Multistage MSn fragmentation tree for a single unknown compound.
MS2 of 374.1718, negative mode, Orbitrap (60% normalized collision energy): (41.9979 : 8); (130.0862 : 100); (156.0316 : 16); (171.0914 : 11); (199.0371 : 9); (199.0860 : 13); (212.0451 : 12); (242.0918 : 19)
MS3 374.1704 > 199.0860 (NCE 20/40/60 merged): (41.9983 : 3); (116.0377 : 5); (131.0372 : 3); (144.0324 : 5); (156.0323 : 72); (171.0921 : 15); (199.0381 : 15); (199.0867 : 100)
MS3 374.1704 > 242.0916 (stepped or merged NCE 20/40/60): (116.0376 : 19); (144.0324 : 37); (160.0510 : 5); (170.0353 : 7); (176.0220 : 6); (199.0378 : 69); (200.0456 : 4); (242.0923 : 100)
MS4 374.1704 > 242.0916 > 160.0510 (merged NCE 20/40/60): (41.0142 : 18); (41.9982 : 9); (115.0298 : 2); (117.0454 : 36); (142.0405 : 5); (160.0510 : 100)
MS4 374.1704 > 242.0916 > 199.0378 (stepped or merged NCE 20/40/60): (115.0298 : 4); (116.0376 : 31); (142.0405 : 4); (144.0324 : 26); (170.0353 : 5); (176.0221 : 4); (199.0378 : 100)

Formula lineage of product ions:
C19H24N3O5- -(C6H12O3)-> C13H12N3O2- -(C3H7)-> C10H5N3O2-
State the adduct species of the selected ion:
[M-H]-
Which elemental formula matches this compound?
C19H25N3O5
Annotated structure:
CC(C)CC(NC(=O)C(C(C)C)n1c(=O)[nH]c2ccccc2c1=O)C(=O)O
Identified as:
EiM07-17670
